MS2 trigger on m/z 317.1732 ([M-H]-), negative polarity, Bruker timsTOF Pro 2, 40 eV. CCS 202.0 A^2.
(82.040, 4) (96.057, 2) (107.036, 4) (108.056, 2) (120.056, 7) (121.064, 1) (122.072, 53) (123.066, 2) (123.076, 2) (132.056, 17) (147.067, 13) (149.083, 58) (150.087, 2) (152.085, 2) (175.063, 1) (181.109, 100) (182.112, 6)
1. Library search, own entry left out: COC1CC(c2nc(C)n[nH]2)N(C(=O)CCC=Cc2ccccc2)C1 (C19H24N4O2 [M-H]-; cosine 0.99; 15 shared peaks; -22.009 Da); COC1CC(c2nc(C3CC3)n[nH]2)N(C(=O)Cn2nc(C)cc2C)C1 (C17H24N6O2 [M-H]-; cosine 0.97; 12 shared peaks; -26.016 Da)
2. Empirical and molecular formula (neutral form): C15H22N6O2
3. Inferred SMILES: COC1CC(c2nc(C)n[nH]2)N(C(=O)Cn2nc(C)cc2C)C1
